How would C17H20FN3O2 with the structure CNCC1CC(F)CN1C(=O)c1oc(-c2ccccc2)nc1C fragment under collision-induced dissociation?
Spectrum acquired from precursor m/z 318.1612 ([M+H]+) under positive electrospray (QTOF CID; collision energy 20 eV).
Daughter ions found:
# High (above 30% of base peak)
287.120,318.162
# Mid (5-30%)
102.072,186.055
# Low (below 5%)
159.093,160.076,217.097
